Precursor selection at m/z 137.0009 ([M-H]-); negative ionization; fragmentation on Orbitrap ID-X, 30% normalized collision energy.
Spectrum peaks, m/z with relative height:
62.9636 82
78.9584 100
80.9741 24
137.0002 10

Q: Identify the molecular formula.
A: C3H7O4P
Q: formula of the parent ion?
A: C3H6O4P-
Q: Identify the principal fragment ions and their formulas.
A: 80.9741 H2O3P-, 78.9584 O3P-, 62.9636 O2P-
Q: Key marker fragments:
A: 78.9584 = metaphosphate
Q: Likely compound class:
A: Organic phosphonic acids
Q: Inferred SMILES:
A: C1(P(=O)(O)O)OC1C
Q: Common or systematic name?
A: Fosfomycin
